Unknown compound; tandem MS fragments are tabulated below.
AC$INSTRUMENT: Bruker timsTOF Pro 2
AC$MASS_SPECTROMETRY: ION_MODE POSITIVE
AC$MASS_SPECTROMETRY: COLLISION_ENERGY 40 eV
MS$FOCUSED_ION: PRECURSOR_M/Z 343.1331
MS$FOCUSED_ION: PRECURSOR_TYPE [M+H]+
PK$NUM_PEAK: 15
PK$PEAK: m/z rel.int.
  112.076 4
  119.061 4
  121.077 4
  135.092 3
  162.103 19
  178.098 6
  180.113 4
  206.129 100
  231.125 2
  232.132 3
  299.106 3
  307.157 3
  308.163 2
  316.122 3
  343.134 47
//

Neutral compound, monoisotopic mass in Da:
342.1247
Precursor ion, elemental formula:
C18H20ClN4O+
Note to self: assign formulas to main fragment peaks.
307.157 C18H19N4O+; 232.132 C12H16N4O+
Interpret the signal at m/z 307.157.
C18H19N4O+
Precursor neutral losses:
ClH (hydrogen chloride) to 307.157
Give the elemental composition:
C18H19ClN4O
rdbe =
11
Does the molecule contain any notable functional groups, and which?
benzene ring; morpholine; pyrazole; pyrimidine; aryl chloride
Compound:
4-[2-(4-chlorophenyl)-3,5-dimethylpyrazolo[1,5-a]pyrimidin-7-yl]morpholine
Structure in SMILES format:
Cc1cc(N2CCOCC2)n2nc(-c3ccc(Cl)cc3)c(C)c2n1
